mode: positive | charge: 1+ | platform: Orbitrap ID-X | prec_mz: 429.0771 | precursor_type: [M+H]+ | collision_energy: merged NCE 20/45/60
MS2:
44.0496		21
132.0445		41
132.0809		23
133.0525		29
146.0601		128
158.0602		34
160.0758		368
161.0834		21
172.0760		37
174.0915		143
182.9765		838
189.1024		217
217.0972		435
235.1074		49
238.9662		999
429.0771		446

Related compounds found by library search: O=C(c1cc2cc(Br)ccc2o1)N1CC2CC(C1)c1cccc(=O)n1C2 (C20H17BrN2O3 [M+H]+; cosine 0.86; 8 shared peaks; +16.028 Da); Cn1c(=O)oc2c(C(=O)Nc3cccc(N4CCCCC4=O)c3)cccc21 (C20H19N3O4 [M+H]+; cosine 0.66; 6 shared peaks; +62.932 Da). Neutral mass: 428.0694. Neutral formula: C22H18Cl2N2O3. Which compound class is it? Lupin alkaloids / Cytisine and derivatives. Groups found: amide; benzene ring; pyridine; piperidine; furan; aryl chloride. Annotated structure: O=C(c1ccc(-c2c(Cl)cccc2Cl)o1)N1CC2CC(C1)c1cccc(=O)n1C2.
